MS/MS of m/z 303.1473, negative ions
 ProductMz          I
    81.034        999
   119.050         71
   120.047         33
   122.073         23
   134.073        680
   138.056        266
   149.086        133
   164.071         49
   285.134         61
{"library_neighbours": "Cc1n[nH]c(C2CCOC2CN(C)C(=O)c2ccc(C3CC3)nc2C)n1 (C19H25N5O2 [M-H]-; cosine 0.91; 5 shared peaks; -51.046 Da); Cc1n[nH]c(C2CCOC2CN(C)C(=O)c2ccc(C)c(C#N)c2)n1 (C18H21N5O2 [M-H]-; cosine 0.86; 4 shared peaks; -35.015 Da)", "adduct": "[M-H]-", "neutral_mass": "304.1535", "candidate_formulas": "C10H23F3N4OS (+0.4 ppm), C15H20N4O3 (+3.4 ppm), C11H24F3N2O2P (+6.0 ppm), C12H21F5N2O (-9.3 ppm); 22 CHNOPSFCl formulas within 10 ppm", "formula": "C15H20N4O3", "fragments": "138.056 C7H8NO2-, 134.073 C7H8N3-, 81.034 C5H5O-", "rdbe": "8", "smiles": "Cc1n[nH]c(C2CCOC2CN(C)C(=O)c2occc2C)n1", "instrument": "Bruker timsTOF Pro 2", "collision_energy": "40 eV"}
